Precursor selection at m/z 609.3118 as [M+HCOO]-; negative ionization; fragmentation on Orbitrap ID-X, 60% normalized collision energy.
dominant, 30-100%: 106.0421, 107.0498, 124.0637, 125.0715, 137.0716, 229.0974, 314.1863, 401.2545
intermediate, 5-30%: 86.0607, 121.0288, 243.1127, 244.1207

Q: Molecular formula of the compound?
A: C28H44N4O8
Q: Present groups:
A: amide, alcohol, secondary amine, glycoside, benzene ring, pyrazole
Q: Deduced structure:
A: Cc1cc(OCCCNCC(C)(C)C(N)=O)ccc1Cc1c(OC2OC(CO)C(O)C(O)C2O)n[nH]c1C(C)C
Q: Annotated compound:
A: Mizagliflozin
